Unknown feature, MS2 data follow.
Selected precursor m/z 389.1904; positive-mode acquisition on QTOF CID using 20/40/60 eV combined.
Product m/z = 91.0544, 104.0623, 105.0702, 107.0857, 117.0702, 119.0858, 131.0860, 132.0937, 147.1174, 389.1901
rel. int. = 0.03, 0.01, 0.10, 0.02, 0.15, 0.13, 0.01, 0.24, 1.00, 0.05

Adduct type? [M+H]+. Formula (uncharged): C21H28N2O3S. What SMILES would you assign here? Cc1ccc(S(C)(=O)=O)cc1NC(=O)CNCc1ccc(C(C)(C)C)cc1.
